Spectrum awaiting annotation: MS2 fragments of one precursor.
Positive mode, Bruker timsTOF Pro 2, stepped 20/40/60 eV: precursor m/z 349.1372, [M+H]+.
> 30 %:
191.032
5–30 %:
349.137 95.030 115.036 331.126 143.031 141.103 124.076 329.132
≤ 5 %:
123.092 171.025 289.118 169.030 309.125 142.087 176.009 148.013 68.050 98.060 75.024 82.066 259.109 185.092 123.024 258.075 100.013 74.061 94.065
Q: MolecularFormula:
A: C15H19F3N2O4
Q: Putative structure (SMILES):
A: CCc1occ(C(F)(F)F)c1C(=O)N1CC(O)C(CC(=O)NC)C1
Q: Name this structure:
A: rac-2-[(3R,4S)-1-[2-ethyl-4-(trifluoromethyl)furan-3-carbonyl]-4-hydroxypyrrolidin-3-yl]-N-methylacetamide
